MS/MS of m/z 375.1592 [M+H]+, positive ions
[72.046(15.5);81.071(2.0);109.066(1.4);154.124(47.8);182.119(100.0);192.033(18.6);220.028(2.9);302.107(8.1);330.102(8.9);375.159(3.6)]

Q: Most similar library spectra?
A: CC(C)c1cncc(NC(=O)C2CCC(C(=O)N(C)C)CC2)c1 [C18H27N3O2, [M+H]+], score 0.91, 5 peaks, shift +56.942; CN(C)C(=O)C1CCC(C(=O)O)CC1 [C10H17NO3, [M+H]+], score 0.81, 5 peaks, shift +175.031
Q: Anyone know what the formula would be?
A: C19H23ClN4O2
Q: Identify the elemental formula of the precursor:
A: C19H24ClN4O2+
Q: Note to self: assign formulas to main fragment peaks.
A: 330.102 C17H17ClN3O2+, 192.033 C9H7ClN3+, 182.119 C10H16NO2+, 154.124 C9H16NO+, 72.046 C3H6NO+
Q: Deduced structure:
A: CN(C)C(=O)C1CCC(C(=O)Nc2ccc(Cl)cc2-n2cccn2)CC1
Q: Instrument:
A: Bruker timsTOF Pro 2
Q: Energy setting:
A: stepped 20/40/60 eV
Q: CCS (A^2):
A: 195.6
